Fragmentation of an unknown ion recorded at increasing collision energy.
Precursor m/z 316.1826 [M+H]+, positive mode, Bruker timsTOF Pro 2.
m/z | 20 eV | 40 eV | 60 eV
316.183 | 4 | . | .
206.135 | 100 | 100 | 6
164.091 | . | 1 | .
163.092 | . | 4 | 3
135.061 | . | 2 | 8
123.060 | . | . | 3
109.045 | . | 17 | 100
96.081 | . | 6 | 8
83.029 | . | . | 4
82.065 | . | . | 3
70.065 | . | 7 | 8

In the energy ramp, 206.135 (C13H17FN+) starts as the base peak and 109.045 (C7H6F+) ends as it.
fragments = 206.135 C13H17FN+; 109.045 C7H6F+
formula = C18H22FN3O
smiles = N1(Cc2nnc(C3CC3)o2)CCC(Cc2ccc(F)cc2)CC1
